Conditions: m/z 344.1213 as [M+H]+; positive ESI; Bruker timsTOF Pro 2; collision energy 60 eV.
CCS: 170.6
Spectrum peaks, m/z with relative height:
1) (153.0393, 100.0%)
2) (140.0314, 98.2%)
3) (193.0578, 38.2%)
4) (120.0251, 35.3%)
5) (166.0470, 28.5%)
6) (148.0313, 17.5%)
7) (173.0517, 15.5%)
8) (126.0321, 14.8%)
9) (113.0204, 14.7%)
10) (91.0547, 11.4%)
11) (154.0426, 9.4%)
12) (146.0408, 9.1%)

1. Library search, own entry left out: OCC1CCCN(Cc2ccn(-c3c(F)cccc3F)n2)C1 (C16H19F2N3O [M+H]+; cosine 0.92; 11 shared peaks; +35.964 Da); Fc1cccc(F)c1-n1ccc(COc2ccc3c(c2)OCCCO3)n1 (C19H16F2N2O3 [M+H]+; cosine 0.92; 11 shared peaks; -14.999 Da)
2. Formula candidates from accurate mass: C15H16F3N3O3 (-1.0 ppm), C18H15F2N3O2 (+2.3 ppm), C10H14FN9O4 (-3.7 ppm), C18H18FN3OS (-4.2 ppm); 69 CHNOPSFCl formulas within 10 ppm
3. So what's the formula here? C18H15F2N3O2
4. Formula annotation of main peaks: 193.0578 C10H7F2N2+; 113.0204 C6H3F2+; 91.0547 C7H7+
5. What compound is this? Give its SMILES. NC(=O)Cc1cccc(OCc2ccn(-c3c(F)cccc3F)n2)c1
